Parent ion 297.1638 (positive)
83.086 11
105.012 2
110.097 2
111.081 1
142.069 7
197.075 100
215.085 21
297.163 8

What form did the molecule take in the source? [M+H]+. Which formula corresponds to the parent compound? C15H24N2O2S. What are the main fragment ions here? 215.085 C9H15N2O2S+, 197.075 C9H13N2OS+, 83.086 C6H11+. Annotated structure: O=S(Cc1noc(C2CCCCC2)n1)C1CCCCC1. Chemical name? 3-[(cyclohexanesulfinyl)methyl]-5-cyclohexyl-1,2,4-oxadiazole. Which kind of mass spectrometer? Bruker timsTOF Pro 2. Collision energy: 20 eV. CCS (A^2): 171.1.
